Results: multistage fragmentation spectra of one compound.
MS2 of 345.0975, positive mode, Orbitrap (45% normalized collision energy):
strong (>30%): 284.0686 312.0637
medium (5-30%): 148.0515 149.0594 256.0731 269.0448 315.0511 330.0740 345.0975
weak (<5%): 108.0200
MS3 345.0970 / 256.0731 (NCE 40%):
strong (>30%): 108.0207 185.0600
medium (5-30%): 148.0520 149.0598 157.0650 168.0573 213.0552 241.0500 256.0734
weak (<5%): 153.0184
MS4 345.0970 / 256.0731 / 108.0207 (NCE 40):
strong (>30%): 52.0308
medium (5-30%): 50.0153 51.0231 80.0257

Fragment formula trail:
C18H17O7+, minus C3H5O3 gives C15H12O4+, minus C9H8O2 gives C6H4O2+
1. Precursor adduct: [M+H]+
2. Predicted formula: C18H16O7
3. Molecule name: Eupatorin
4. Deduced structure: COc1ccc(-c2cc(=O)c3c(O)c(OC)c(OC)cc3o2)cc1O
